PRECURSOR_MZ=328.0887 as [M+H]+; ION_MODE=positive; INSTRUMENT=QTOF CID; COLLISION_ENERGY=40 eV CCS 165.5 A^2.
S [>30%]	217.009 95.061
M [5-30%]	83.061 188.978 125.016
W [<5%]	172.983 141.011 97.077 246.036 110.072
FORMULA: C14H18ClN3O2S
SMILES: c1c(Cl)cc(S(=O)(=O)CC)cc1CNCc1cnn(C)c1
